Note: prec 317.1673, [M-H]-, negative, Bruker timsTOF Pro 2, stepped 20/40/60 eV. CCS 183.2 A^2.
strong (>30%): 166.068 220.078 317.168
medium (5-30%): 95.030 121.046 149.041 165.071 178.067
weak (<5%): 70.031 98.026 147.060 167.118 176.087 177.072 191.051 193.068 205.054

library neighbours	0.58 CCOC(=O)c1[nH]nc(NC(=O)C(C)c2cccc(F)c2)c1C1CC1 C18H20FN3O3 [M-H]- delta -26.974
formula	C18H23FN2O2
rdbe	8
groups	amide; benzene ring; aryl fluoride
smiles	CCC(CC)c1cc(CNC(=O)CCc2ccc(F)cc2)on1
name	3-(4-fluorophenyl)-N-{[3-(pentan-3-yl)-1,2-oxazol-5-yl]methyl}propanamide
